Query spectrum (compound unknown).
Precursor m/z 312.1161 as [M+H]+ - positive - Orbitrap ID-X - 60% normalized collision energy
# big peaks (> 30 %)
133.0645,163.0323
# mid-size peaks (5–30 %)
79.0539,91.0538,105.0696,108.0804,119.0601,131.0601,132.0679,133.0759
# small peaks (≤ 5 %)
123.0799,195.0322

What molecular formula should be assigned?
C17H17N3OS
Suggested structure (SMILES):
c1cc(C)ccc1NC(=O)CSCc1nc2ccccc2[nH]1
Assigned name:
2-[(1H-benzimidazol-2-ylmethyl)sulfanyl]-N-(4-methylphenyl)acetamide
